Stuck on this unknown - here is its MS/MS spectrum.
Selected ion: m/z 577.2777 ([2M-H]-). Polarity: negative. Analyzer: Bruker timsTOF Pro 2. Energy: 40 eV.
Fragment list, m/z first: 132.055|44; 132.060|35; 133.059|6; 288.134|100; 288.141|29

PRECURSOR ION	C30H37N6O6-
FRAGMENTS	288.134 C15H18N3O3-, 132.055 C7H6N3-
FORMULA	C15H19N3O3
RDBE	8
SMILES	Cc1nc(NCC(C(=O)O)C2CCOCC2)ccc1C#N
NAME	3-[(5-cyano-6-methylpyridin-2-yl)amino]-2-(oxan-4-yl)propanoic acid
